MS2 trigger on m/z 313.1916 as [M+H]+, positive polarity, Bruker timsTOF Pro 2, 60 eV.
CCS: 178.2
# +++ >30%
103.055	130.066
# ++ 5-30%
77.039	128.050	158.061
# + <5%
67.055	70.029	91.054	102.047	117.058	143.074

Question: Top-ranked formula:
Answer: C19H24N2O2
Question: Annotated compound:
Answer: 6-[3-(cyclobutylmethyl)morpholine-4-carbonyl]-1-methyl-1H-indole
Question: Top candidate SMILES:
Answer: Cn1ccc2ccc(C(=O)N3CCOCC3CC3CCC3)cc21
